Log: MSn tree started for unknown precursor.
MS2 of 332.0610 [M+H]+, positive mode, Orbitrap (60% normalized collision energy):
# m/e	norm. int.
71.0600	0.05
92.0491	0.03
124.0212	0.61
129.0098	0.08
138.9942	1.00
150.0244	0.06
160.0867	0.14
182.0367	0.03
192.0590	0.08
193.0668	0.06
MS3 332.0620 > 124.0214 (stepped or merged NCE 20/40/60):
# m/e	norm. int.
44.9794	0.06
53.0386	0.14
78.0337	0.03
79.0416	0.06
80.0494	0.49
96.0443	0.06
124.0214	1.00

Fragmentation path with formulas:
C16H15ClN3OS+ -(C10H9ClN2O)-> C6H6NS+
Provide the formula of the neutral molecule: C16H14ClN3OS
Best-matching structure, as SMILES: N1(C(=O)c2cccc(Cl)c2)CCN=C1SCc1cccnc1
